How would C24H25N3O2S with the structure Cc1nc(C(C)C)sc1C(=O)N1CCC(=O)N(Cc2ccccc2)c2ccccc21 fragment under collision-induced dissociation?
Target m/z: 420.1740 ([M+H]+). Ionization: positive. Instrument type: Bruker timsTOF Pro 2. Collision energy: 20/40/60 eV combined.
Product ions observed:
Low (0-5%): 187.0094,284.0641
Mid (5-30%): 91.0549 [C7H7+],140.0536 [C7H10NS+],155.0770,168.0485 [C8H10NOS+],259.0907 [C14H15N2OS+]
High (30-100%): 420.1746 [C24H26N3O2S+]
CCS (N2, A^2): 190.6
